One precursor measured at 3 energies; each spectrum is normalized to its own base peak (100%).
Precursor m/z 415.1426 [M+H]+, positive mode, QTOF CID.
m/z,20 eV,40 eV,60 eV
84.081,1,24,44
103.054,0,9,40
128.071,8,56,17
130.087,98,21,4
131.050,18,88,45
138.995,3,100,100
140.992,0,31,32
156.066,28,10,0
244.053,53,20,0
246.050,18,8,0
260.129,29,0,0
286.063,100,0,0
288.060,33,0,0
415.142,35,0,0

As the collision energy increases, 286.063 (C16H13ClNO2+) gives way to 138.995 (C7H4ClO+) as the dominant ion.
Q: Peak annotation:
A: 286.063 C16H13ClNO2+, 260.129 C15H18NO3+, 244.053 C14H11ClNO+, 156.066 C7H10NO3+, 138.995 C7H4ClO+, 131.050 C9H7O+, 130.087 C6H12NO2+, 128.071 C6H10NO2+
Q: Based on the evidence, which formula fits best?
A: C22H23ClN2O4
Q: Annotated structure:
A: O=C(NC(CC(=O)N1CCCC(C(=O)O)C1)c1ccccc1)c1ccccc1Cl
